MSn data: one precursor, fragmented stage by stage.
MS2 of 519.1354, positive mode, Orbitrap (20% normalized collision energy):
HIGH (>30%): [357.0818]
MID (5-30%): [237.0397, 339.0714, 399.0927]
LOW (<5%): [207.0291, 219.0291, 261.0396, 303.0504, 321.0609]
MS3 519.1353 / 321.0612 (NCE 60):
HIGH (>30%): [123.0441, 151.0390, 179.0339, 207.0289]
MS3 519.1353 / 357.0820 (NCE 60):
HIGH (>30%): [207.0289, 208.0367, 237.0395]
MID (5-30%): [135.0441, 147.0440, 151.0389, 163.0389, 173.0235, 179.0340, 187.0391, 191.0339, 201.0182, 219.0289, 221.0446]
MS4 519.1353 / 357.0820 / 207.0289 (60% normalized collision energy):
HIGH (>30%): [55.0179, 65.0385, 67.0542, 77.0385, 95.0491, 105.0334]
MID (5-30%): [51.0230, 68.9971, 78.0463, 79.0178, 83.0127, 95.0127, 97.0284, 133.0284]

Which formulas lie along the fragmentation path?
C21H27O15+, minus C6H14O7 gives C15H13O8+
C21H27O15+, minus C6H10O5 gives C15H17O10+, minus C5H10O5 gives C10H7O5+
1. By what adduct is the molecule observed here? [M+H]+
2. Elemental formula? C21H26O15
3. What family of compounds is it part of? Phenylpropanoids and polyketides > Coumarins and derivatives > Coumarin glycosides
4. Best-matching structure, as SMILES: C1(O)C(c2c(O)c(OC3OC(CO)C(O)C(O)C3O)c3oc(=O)ccc3c2O)OC(CO)C(O)C1O
